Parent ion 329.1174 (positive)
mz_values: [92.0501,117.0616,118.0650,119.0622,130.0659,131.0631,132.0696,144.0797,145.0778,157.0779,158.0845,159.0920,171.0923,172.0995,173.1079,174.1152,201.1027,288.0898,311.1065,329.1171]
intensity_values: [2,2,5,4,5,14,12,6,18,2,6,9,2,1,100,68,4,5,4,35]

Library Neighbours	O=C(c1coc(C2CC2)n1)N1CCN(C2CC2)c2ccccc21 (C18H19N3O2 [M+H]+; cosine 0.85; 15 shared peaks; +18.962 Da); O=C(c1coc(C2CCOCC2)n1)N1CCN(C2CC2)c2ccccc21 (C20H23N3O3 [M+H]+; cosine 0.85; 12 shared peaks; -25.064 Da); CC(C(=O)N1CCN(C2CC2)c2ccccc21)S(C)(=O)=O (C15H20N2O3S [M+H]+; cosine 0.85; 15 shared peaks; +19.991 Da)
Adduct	[M+H]+
Formula	C17H17ClN4O
Fragments	174.1152 C11H14N2+; 173.1079 C11H13N2+; 159.0920 C10H11N2+; 158.0845 C10H10N2+; 144.0797 C10H10N+
Rdbe	11
Smiles	Cc1ncc(Cl)c(C(=O)N2CCN(C3CC3)c3ccccc32)n1
Instrument	Bruker timsTOF Pro 2
Collision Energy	stepped 20/40/60 eV
Ccs	172.2
